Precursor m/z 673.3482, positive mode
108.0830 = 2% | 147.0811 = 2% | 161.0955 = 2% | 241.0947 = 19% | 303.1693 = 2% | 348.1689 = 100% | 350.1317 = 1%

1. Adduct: [2M+Na]+
2. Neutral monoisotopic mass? 325.1790
3. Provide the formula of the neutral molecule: C19H23N3O2
4. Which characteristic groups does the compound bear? amide; lactam; benzene ring
5. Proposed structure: CCn1ccc(CN(C)C(=O)CC2CC(=O)Nc3ccccc32)c1
6. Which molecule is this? N-[(1-ethyl-1H-pyrrol-3-yl)methyl]-N-methyl-2-(2-oxo-1,2,3,4-tetrahydroquinolin-4-yl)acetamide
7. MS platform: Bruker timsTOF Pro 2
8. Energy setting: 60 eV
9. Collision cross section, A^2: 262.1
